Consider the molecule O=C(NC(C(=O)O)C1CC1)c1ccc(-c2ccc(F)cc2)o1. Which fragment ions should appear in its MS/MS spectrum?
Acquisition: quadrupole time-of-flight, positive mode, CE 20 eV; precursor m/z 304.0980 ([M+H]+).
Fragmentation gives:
189.0353 100 C11H6FO2+
206.0622 5 C11H9FNO2+
258.0934 23 C15H13FNO2+
304.0990 6 C16H15FNO4+
CCS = 170.0
